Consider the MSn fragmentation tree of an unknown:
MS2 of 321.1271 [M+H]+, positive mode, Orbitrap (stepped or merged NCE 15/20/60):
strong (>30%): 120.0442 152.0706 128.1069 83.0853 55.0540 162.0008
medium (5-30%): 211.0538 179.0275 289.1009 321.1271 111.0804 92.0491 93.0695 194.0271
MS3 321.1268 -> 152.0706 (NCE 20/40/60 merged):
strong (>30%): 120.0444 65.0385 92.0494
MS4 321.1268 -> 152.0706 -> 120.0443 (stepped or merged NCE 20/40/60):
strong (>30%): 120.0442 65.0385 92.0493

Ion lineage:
C16H21N2O3S+ -(C8H11NOS)-> C8H10NO2+ -(CH4O)-> C7H6NO+
1. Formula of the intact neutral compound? C16H20N2O3S
2. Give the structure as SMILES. O=C(NC(=S)Nc1ccccc1C(=O)OC)C1CCCCC1
